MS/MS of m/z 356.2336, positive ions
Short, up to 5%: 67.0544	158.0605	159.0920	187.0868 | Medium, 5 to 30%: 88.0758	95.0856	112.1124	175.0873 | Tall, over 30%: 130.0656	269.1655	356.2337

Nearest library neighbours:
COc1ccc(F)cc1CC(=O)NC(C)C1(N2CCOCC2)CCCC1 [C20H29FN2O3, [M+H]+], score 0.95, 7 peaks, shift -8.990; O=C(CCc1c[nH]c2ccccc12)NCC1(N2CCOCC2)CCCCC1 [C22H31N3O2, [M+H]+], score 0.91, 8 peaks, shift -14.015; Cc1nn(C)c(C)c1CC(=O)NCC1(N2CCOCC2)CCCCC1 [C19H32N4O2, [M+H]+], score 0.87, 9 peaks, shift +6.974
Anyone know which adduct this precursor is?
[M+H]+
Which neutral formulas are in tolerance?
C21H29N3O2 (+1.0 ppm), C11H27F2N9O2 (+2.1 ppm), C13H30FN5O5 (+9.1 ppm), C18H30F5N (-9.9 ppm); 30 CHNOPSFCl formulas within 10 ppm
Determine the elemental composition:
C21H29N3O2
Parent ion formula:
C21H30N3O2+
Top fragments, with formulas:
269.1655 C17H21N2O+; 130.0656 C9H8N+; 112.1124 C7H14N+
Which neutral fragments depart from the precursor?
C4H9NO (morpholine) to 269.1655
Elucidated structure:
O=C(Cc1c[nH]c2ccccc12)NCC1(N2CCOCC2)CCCCC1
Instrument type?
Bruker timsTOF Pro 2
CE:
stepped 20/40/60 eV
CCS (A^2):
183.2
